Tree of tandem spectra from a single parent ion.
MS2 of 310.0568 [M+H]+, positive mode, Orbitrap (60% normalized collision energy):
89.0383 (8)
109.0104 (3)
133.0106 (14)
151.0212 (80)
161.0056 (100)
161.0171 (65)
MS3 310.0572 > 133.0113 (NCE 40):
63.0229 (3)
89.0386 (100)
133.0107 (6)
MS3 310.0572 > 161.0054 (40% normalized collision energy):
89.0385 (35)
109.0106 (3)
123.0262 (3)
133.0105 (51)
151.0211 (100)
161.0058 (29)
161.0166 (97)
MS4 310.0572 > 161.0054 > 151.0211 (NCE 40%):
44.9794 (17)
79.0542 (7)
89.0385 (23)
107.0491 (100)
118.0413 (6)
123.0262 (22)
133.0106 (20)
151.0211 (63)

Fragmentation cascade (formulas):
C14H16NO3S2+ -(C6H11NO3S)-> C8H5S+
C14H16NO3S2+ -(C5H11NO2S)-> C9H5OS+
Question: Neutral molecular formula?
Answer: C14H15NO3S2
Question: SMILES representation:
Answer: CS(=O)(=O)C1CCN(C(=O)c2ccc3sccc3c2)C1
